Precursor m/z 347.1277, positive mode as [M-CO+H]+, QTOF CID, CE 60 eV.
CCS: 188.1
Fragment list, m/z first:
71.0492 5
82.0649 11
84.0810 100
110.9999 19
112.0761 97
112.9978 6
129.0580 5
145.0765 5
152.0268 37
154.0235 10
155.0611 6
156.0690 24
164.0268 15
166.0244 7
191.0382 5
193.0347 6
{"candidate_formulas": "C15H26Cl2F2N2S (-2.3 ppm), C17H24Cl2N2O3 (-2.8 ppm), C12H21ClF2N4O5 (-4.1 ppm), C15H21Cl2FN6 (-9.5 ppm); 132 CHNOPSFCl formulas within 10 ppm", "formula": "C17H24Cl2N2O3", "fragments": "164.0268 C9H7ClN+; 152.0268 C8H7ClN+; 112.0761 C6H10NO+; 110.9999 C6H4Cl+; 84.0810 C5H10N+; 82.0649 C5H8N+; 71.0492 C4H7O+", "smiles": "CC1CN(C(=O)CCOc2ccc(Cl)cc2Cl)CC(C)N1CCO"}
